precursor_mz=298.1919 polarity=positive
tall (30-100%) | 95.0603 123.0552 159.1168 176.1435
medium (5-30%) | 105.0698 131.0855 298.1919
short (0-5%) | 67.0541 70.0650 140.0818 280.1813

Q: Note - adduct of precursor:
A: [M+H]+
Q: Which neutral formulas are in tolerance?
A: C18H23N3O (+1.7 ppm), C15H24FN3O2 (-2.1 ppm), C8H24FN9S (-4.4 ppm); 8 CHNOPSFCl formulas within 5 ppm
Q: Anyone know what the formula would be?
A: C18H23N3O
Q: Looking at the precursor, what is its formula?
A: C18H24N3O+
Q: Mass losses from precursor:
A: H2O (water) to 280.1813
Q: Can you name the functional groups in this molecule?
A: amide; benzene ring; piperidine; pyrazole
Q: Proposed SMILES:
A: Cc1ccc(C2CCCCN2C(=O)Cc2ccn(C)n2)cc1
Q: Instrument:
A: Orbitrap ID-X
Q: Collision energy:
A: 30% (normalized)
